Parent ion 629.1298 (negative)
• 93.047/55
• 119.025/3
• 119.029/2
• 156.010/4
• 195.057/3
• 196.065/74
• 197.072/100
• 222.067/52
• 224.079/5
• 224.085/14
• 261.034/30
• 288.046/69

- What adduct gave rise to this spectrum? [2M-H]-
- Which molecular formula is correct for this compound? C15H13N3O3S
- Which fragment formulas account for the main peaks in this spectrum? 197.072 C12H9N2O-; 119.025 C6H3N2O-; 93.047 C5H5N2-
- What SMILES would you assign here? C#CCNS(=O)(=O)c1cccc(C(=O)Nc2ccncc2)c1
- Library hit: 3-[(prop-2-yn-1-yl)sulfamoyl]-N-(pyridin-4-yl)benzamide
- Instrument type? Bruker timsTOF Pro 2
- Energy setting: 60 eV
- CCS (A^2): 236.1
